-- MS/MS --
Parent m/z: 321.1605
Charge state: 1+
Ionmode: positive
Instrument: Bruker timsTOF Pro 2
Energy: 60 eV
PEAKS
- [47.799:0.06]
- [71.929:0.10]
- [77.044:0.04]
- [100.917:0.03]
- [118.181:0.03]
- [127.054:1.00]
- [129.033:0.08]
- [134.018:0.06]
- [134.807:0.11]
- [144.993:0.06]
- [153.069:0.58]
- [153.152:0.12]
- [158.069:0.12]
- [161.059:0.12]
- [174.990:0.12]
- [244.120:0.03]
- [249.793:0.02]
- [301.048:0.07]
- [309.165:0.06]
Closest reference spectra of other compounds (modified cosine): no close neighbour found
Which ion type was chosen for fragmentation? [M+H]+
Formula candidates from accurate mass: C20H20N2O2 (+2.3 ppm), C15H20F4N2O (+6.4 ppm), C17H21F5 (-9.7 ppm); 35 CHNOPSFCl formulas within 10 ppm
Give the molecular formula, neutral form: C20H20N2O2
Neutral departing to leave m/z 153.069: C8H12N2O2
Translate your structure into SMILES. C1CC1Cc1nc(C(=O)NC(C)c2cccc3ccccc23)co1
Putative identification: 2-(cyclopropylmethyl)-N-[1-(naphthalen-1-yl)ethyl]-1,3-oxazole-4-carboxamide
